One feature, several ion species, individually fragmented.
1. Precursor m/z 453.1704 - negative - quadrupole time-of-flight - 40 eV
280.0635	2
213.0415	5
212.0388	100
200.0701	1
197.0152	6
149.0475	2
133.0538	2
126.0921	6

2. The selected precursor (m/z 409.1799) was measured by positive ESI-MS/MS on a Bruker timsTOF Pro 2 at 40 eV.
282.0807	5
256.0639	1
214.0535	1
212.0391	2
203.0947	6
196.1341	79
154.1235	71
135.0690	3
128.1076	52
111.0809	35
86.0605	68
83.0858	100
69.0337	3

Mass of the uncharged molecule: 408.1722 from 453.1704 as [M+HCOO]-, 408.1726 from 409.1799 as [M+H]+.
Molecular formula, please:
C20H28N2O5S
Peak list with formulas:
from the [M+HCOO]- precursor, 212.0388 C9H10NO3S-, 197.0152 C8H7NO3S-, 126.0921 C7H12NO-
Predicted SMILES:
CC(CC(=O)N1CCOc2ccc(S(C)(=O)=O)cc21)NC(=O)C1CCCCC1
What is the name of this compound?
N-[4-(6-methanesulfonyl-3,4-dihydro-2H-1,4-benzoxazin-4-yl)-4-oxobutan-2-yl]cyclohexanecarboxamide
